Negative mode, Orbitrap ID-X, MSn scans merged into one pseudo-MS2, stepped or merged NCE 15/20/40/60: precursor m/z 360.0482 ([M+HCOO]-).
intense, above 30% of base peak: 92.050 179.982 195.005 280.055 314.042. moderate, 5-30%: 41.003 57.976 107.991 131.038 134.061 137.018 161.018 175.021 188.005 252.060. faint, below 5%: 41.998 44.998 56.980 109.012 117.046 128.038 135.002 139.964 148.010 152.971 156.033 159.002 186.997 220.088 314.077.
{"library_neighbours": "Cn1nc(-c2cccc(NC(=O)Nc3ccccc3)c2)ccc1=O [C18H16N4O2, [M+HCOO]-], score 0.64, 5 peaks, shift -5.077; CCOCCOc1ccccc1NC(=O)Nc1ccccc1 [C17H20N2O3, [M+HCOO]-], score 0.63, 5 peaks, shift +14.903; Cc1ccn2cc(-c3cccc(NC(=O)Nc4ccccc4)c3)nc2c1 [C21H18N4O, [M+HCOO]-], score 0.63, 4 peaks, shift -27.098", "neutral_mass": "315.0500", "formula": "C15H13N3OS2", "precursor_ion": "C16H14N3O3S2-", "smiles": "c1ccccc1NC(=O)CSCc1ccc2nsnc2c1"}
